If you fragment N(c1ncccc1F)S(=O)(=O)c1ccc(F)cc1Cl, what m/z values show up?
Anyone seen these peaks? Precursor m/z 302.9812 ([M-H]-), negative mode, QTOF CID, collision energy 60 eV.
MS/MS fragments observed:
89.015 (100) <C5HN2->; 90.023 (29) <C5H2N2->; 109.022 (33); 111.037 (26) <C5H4FN2->; 163.029 (5); 163.032 (11); 183.035 (4)
Collision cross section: 155.4
